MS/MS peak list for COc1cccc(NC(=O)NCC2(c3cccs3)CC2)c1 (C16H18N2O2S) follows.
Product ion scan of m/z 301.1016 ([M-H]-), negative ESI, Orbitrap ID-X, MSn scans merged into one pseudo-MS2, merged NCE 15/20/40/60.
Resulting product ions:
#m/z,Relative
80.0267,75
107.0376,999
122.0608,439
301.1015,64
